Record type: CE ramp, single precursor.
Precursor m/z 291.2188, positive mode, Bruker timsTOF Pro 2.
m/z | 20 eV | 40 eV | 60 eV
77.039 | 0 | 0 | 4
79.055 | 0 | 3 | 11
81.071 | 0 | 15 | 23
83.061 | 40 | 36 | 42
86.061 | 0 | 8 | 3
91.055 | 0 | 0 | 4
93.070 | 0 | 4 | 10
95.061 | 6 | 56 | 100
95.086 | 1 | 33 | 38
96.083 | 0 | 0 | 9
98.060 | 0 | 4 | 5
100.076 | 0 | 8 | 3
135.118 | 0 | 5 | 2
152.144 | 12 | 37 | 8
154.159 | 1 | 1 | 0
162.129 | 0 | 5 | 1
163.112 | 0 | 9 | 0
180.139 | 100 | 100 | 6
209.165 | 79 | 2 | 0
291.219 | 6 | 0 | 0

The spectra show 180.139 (C11H18NO+) as the strongest signal at low energy, with 95.061 (C5H7N2+) taking its place at high energy.
Q: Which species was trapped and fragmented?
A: [M+H]+
Q: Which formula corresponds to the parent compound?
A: C16H26N4O
Q: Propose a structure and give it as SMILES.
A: Cn1cc(CNC(=O)N2CCCC3(CCCCC3)C2)cn1
